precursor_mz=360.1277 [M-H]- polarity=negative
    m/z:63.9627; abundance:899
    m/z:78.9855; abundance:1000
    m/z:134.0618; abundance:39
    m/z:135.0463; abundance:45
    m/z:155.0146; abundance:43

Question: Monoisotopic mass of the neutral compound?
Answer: 361.1348
Question: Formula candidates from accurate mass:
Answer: C19H23NO4S (+0.5 ppm), C12H29ClN3O3PS (-1.7 ppm), C14H26F3NO2S2 (-2.0 ppm), C14H24ClN5O2S (+2.9 ppm), C11H19F4N5O4 (-6.5 ppm); 78 CHNOPSFCl formulas within 10 ppm
Question: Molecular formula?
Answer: C19H23NO4S
Question: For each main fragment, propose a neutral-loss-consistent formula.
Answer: 134.0618 C8H8NO-, 78.9855 CH3O2S-, 63.9627 O2S-
Question: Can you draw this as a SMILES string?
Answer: CCCOc1ccc(CNC(=O)c2ccccc2S(C)(=O)=O)c(C)c1
Question: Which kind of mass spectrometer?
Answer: Bruker timsTOF Pro 2
Question: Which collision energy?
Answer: 60 eV
Question: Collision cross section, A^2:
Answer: 194.3
